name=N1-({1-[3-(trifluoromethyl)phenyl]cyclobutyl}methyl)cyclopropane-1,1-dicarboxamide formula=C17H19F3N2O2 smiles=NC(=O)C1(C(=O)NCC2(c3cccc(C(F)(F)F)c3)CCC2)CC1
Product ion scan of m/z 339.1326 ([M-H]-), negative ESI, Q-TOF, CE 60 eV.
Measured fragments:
84.045 (5), 127.035 (5), 139.053 (19), 139.060 (17), 145.026 (59), 159.058 (4), 159.061 (13), 171.042 (100), 183.011 (4), 198.049 (5), 198.051 (5), 199.074 (3), 200.068 (3), 277.122 (4)
